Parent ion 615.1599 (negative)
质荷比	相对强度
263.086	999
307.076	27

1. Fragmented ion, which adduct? [2M-H]-
2. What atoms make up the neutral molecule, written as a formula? C14H16N2O4S
3. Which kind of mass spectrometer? Bruker timsTOF Pro 2
4. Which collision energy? 40 eV
5. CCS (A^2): 244.1
